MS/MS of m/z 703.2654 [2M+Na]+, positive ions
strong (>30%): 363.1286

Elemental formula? C13H15F3N8. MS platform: Bruker timsTOF Pro 2. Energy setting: stepped 20/40/60 eV. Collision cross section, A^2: 269.6.
